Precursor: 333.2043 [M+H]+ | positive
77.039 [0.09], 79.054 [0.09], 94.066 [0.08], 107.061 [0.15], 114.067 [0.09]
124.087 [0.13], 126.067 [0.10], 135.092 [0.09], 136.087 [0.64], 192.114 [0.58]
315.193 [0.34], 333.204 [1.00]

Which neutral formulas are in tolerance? C15H29ClN4O2 (-2.6 ppm), C16H24N6O2 (+2.9 ppm), C11H25ClN10 (+5.4 ppm), C11H22F2N10 (-8.0 ppm); 27 CHNOPSFCl formulas within 10 ppm. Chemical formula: C16H24N6O2. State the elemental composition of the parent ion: C16H25N6O2+. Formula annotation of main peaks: 315.193 C16H23N6O+, 192.114 C10H14N3O+, 136.087 C7H10N3+, 126.067 C5H8N3O+, 124.087 C6H10N3+, 114.067 C4H8N3O+, 107.061 C6H7N2+, 79.054 C6H7+. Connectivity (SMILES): Cc1cc(C)nc(NCC2CC(c3nn(C)c(=O)n3C)CC2O)n1. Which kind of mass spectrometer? Bruker timsTOF Pro 2. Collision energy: stepped 20/40/60 eV. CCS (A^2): 187.4.
